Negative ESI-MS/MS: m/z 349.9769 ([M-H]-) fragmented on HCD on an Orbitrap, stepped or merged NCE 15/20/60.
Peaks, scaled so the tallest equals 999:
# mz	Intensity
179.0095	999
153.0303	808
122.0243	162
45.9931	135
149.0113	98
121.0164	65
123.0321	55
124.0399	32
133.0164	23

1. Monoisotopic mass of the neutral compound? 350.9855
2. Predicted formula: C13H10BrN3O4
3. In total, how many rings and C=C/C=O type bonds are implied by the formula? 10
4. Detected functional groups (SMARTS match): phenol, nitro, urea, benzene ring, aryl bromide
5. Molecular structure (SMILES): O=C(Nc1ccc([N+](=O)[O-])cc1O)Nc1ccccc1Br
